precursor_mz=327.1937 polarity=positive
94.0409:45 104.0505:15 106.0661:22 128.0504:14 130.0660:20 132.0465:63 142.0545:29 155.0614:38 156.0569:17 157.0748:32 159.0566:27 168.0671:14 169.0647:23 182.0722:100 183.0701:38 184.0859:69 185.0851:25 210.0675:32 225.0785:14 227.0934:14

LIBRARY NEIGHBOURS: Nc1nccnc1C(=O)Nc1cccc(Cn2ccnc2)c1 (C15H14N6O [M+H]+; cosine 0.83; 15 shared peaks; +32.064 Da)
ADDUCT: [M+H]+
FORMULA: C17H22N6O
SMILES: CN1CCN(Cc2cccc(NC(=O)c3nccnc3N)c2)CC1
INSTRUMENT: Bruker timsTOF Pro 2
COLLISION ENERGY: 60 eV
CCS: 184.1
